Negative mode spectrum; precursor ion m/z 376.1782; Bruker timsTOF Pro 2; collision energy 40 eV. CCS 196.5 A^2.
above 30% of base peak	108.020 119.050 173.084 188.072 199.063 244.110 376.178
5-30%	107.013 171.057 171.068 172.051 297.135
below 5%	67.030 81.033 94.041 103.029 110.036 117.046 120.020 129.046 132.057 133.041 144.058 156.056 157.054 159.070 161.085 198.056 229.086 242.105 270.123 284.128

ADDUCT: [M-H]-
NEUTRAL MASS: 377.1852
PRECURSOR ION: C21H22N5O2-
FRAGMENTS: 297.135 C16H17N4O2-, 199.063 C10H7N4O-, 188.072 C11H10NO2-, 173.084 C9H9N4-, 172.051 C9H6N3O-, 171.068 C9H7N4-, 119.050 C8H7O-, 108.020 C4H2N3O-
FORMULA: C21H23N5O2
RDBE: 13
GROUPS: methoxy; urea; benzene ring; pyridine; pyrrolidine; pyrazole
SMILES: COc1ccc(C2CCN(C(=O)Nc3ccnn3Cc3ccccn3)C2)cc1
